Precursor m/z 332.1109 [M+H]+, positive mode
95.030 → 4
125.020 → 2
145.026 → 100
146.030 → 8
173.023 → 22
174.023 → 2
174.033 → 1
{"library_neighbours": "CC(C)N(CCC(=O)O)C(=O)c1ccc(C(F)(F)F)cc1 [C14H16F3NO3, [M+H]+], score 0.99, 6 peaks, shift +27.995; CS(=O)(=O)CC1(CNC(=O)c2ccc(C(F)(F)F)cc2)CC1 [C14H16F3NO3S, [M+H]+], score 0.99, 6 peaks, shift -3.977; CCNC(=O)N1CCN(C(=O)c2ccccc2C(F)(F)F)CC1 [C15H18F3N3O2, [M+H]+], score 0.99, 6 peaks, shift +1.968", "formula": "C15H16F3NO4", "precursor_ion": "C15H17F3NO4+", "groups": "carboxylic acid, amide, benzene ring, trifluoromethyl", "smiles": "O=C(O)CN(C(=O)c1cccc(C(F)(F)F)c1)C1CCOCC1", "instrument": "Bruker timsTOF Pro 2", "collision_energy": "60 eV", "ccs": "170.1"}
